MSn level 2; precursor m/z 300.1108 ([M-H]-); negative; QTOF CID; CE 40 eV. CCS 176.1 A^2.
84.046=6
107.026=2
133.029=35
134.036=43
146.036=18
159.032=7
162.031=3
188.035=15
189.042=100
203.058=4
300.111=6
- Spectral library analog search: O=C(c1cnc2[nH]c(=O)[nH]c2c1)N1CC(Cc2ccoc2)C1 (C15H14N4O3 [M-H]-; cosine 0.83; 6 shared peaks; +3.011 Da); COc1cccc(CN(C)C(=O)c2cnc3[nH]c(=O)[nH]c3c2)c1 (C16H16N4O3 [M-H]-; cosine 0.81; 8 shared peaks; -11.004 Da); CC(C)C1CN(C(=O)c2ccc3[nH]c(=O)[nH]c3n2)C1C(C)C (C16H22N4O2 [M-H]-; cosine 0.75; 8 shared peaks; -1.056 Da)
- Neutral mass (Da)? 301.1175
- Possible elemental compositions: C11H16FN5O4 (-1.8 ppm), C14H15N5O3 (+1.9 ppm), C14H15F4N3 (-7.1 ppm), C7H20FN7OS2 (+8.6 ppm); 32 CHNOPSFCl formulas within 10 ppm
- Which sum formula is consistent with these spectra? C14H15N5O3
- Main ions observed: 203.058 C9H7N4O2-, 189.042 C8H5N4O2-, 159.032 C7H3N4O-, 146.036 C7H4N3O-, 134.036 C6H4N3O-, 84.046 C4H6NO-
- Please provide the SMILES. O=C(c1ccc2[nH]c(=O)[nH]c2n1)N1CCN(C(=O)C2CC2)C1
